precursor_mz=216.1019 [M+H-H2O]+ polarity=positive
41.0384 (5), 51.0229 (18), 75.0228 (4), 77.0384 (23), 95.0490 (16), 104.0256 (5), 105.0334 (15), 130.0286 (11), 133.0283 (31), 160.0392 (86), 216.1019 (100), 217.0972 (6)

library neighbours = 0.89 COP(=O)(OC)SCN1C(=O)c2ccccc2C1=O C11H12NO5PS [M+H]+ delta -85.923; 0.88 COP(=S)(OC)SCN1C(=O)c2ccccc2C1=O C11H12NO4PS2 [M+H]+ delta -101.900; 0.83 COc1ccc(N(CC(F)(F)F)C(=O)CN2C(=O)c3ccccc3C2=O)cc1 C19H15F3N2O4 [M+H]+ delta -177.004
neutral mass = 233.1052
formula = C13H15NO3
fragments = 160.0392 C9H6NO2+; 133.0283 C8H5O2+; 95.0490 C6H7O+; 77.0384 C6H5+; 51.0229 C4H3+
smiles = O=C(O)c1ccccc1C(=O)N1CCCCC1
instrument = Orbitrap ID-X, MSn scans merged into one pseudo-MS2
collision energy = stepped or merged NCE 20/40/45/60
